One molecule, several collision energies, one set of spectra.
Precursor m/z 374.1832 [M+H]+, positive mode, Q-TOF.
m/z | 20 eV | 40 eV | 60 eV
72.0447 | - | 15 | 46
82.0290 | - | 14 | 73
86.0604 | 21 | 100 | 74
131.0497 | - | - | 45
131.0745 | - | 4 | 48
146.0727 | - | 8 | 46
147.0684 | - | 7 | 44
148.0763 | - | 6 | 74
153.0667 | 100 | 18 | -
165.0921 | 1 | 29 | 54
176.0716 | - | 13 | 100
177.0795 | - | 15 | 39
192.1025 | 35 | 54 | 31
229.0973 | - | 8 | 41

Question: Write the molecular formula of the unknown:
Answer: C18H23N5O4
Question: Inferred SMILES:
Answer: COc1cc2c(cc1OC)CN(C(=O)c1cn(CC(=O)N(C)C)nn1)CC2
Question: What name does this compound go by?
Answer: 2-[4-(6,7-dimethoxy-1,2,3,4-tetrahydroisoquinoline-2-carbonyl)-1H-1,2,3-triazol-1-yl]-N,N-dimethylacetamide
